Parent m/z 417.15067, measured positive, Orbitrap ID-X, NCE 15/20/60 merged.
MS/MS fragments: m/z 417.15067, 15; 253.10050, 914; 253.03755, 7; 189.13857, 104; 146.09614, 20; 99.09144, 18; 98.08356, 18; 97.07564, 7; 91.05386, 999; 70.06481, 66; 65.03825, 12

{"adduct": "[M+H]+", "formula": "C19H21FN6O2S", "smiles": "C1CN(S(=O)(=O)Cc2ccccc2)CCN1Cc1nnnn1-c1cccc(F)c1"}
